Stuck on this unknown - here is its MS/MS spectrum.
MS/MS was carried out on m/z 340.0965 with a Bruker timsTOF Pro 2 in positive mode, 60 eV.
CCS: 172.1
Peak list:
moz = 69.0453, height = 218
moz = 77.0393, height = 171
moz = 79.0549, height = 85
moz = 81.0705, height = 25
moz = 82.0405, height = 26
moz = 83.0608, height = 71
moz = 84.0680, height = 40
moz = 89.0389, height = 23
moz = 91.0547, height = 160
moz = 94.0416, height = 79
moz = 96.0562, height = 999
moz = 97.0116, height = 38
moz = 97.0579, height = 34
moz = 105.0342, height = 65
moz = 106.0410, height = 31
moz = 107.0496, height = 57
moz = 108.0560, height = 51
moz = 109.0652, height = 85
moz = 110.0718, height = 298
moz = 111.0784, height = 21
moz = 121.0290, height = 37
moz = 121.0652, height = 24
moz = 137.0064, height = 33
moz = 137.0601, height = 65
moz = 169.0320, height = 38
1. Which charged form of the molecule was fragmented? [M+H]+
2. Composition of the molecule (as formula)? C14H17N3O5S
3. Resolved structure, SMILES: CCn1cc(NS(=O)(=O)c2ccc(OC)c(CC(=O)O)c2)cn1
